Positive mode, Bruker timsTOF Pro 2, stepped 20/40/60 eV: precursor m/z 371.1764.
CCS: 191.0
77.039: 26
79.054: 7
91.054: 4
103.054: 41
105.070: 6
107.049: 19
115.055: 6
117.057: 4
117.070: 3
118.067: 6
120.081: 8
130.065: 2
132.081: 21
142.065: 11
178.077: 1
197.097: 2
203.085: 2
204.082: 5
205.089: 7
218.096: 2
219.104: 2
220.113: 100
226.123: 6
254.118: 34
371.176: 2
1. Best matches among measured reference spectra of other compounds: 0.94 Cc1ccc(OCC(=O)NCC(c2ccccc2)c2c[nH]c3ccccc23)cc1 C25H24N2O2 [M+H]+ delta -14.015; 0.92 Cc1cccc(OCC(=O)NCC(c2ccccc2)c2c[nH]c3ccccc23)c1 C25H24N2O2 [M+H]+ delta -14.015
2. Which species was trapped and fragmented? [M+H]+
3. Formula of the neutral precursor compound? C24H22N2O2
4. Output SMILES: O=C(COc1ccccc1)NCC(c1ccccc1)c1c[nH]c2ccccc12
